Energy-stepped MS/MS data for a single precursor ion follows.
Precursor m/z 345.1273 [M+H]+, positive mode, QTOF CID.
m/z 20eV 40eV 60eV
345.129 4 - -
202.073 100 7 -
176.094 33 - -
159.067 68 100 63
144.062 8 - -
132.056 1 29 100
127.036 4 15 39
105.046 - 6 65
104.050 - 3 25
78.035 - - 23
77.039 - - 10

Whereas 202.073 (C9H8N5O+) is the most intense fragment under gentle conditions, 132.056 (C7H6N3+) prevails under harsh ones.
Annotate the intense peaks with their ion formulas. 202.073 C9H8N5O+; 176.094 C8H10N5+; 159.067 C8H7N4+; 132.056 C7H6N3+; 127.036 C7H5F2+; 104.050 C7H6N+
MolecularFormula: C16H14F2N6O
Which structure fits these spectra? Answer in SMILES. O=C(NCc1cc(F)ccc1F)NCc1cccnc1-n1cncn1
